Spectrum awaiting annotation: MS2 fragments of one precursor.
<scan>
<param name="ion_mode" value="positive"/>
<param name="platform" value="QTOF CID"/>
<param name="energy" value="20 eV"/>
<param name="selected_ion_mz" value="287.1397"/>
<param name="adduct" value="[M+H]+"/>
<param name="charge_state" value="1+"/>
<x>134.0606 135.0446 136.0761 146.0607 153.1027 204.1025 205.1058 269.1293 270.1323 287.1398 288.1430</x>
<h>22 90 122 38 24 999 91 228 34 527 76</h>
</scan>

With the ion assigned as [M+H]+, the free molecule has mass 287.1397 - 1.0073 = 286.1324.
Even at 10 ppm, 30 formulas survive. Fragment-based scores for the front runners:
C9H24ClN4O2P -0.4 ppm, 58%
C7H20FN6O3P +2.0 ppm, 88%
C16H18N2O3 +2.4 ppm, 88%
C10H19N6O2P +6.0 ppm, 75%
C9H15FN8O2 +7.8 ppm, 75%
Parsimony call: C16H18N2O3 (+2.4 ppm, RDBE 9) beats C7H20FN6O3P, which covers the fragments equally but needs more heteroatom kinds.
Fragment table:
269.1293 C16H17N2O2+, loss of water (H2O)
204.1025 C12H14NO2+, loss of C4H5NO
146.0607 C9H8NO+, loss of C7H11NO2
136.0761 C8H10NO+, loss of C8H9NO2
135.0446 C8H7O2+, loss of C8H12N2O
Spectrum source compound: Cc1cc(C2CCCN2Cc2ccccc2C(=O)O)no1, C16H18N2O3.
